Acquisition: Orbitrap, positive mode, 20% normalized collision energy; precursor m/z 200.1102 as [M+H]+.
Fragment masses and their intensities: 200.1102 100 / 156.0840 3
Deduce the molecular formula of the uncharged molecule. C10H17NOS. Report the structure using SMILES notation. CC1OC2(CS1)CN1CCC2CC1. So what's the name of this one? Cevimeline.
